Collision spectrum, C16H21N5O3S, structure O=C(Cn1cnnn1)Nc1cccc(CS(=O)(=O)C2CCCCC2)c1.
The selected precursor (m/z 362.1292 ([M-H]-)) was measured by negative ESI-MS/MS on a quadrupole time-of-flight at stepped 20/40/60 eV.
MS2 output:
105.058: 31 [C7H7N-]
147.048: 9 [C6H11O2S-]
187.075: 64
252.107: 7 [C13H18NO2S-]
334.123: 100
362.130: 41 [C16H20N5O3S-]
Ion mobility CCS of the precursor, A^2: 183.5
